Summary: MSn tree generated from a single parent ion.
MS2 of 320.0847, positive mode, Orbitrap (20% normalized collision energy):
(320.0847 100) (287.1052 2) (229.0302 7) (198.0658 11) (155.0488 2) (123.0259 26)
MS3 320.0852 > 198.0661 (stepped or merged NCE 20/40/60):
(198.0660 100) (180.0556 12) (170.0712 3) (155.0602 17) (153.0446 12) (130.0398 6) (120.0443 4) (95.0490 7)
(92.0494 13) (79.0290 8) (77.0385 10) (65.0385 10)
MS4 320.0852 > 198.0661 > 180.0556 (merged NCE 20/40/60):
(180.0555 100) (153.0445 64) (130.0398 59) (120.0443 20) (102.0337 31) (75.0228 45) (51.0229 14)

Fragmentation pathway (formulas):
C18H14N3OS+ -(C7H6S)-> C11H8N3O+ -(H2O)-> C11H6N3+
Adduct	[M+H]+
Formula	C18H13N3OS
Smiles	O=c1c2ccccc2nc2ccc(SCc3ccccc3)nn12
Name	2-(benzylsulfanyl)-10H-pyridazino[6,1-b]quinazolin-10-one
